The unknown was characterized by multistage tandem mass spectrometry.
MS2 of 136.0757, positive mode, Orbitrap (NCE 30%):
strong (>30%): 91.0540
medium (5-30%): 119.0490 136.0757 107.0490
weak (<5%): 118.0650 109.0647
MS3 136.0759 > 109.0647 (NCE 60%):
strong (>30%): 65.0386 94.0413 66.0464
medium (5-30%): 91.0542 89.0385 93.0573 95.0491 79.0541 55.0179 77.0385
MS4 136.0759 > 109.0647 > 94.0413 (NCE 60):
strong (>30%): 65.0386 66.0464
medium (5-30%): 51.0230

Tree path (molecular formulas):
C8H10NO+ -(CHN)-> C7H9O+ -(CH3)-> C6H6O+
1. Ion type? [M+H-H2O]+
2. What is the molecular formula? C8H11NO2
3. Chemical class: Benzenoids > Phenols > 1-hydroxy-2-unsubstituted benzenoids
4. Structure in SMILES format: NCC(O)c1ccc(O)cc1
5. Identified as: Octopamine
